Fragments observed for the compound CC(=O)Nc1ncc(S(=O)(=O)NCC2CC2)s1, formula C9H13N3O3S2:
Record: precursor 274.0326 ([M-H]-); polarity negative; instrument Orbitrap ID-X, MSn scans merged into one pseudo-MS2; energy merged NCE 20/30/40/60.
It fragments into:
57.976:22[CNS-] 63.962:89[O2S-] 64.970:44[HO2S-] 81.976:5[C3NS-] 83.025:9 95.979:100[C3N2S-] 112.982:10 113.989:27 134.028:50[C4H8NO2S-] 138.997:40[C5H3N2OS-] 156.000:19 274.032:61[C9H12N3O3S2-]
